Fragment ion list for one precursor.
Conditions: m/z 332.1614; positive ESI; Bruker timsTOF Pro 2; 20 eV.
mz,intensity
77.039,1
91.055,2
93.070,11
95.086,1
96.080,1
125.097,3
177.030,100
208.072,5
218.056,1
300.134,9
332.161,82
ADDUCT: [M+H]+
NEUTRAL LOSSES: CH4O (methanol) to 300.134
FORMULA: C17H21N3O4
SMILES: COC1CC(N(C)C(=O)c2cnc3c(c2)NC(=O)CO3)C12CCC2
NAME: N-{3-methoxyspiro[3.3]heptan-1-yl}-N-methyl-2-oxo-1H,2H,3H-pyrido[2,3-b][1,4]oxazine-7-carboxamide
